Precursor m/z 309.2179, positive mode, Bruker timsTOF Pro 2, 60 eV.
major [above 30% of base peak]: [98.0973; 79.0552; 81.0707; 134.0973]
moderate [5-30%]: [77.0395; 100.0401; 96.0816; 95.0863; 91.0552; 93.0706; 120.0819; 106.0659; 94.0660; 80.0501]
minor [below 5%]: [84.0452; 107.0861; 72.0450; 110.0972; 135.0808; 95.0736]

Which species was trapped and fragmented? [M+H]+. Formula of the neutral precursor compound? C17H28N2O3. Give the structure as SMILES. CC(C)(C)c1cnc(CCC(=O)NCC2(CO)CCCC2)o1.
